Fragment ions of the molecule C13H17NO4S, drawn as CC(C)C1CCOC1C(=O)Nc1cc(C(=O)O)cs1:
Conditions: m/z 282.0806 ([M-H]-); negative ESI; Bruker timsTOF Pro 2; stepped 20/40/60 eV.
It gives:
  (80.9807 3%) C4HS-
  (98.0070 3%) C4H4NS-
  (180.1033 10%)
  (204.1032 10%)
  (238.0913 100%) C12H16NO2S-
  (282.0812 10%) C13H16NO4S-
